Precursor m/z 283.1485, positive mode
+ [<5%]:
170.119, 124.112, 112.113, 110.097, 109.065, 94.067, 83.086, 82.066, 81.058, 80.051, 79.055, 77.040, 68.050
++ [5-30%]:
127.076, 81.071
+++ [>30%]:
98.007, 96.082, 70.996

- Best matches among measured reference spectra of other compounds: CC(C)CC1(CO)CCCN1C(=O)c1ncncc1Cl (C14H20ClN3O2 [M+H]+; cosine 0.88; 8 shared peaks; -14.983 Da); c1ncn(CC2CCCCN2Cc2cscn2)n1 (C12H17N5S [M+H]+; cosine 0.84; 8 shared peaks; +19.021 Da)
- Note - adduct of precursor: [M+H]+
- Neutral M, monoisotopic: 282.1402
- Formulas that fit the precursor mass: C14H22N2O2S (+3.6 ppm), C13H24ClFO3 (+5.0 ppm), C11H26N2O2S2 (-8.3 ppm); 23 CHNOPSFCl formulas within 10 ppm
- Best-fit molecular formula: C14H22N2O2S
- Main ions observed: 127.076 C7H11O2+; 98.007 C4H4NS+; 96.082 C6H10N+; 81.071 C6H9+; 68.050 C4H6N+
- Putative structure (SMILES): CCOC(=O)C1(C(C)C)CCN(Cc2cscn2)C1
- Proposed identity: ethyl 3-(propan-2-yl)-1-[(1,3-thiazol-4-yl)methyl]pyrrolidine-3-carboxylate
- Instrument: Bruker timsTOF Pro 2
- Collision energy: 60 eV
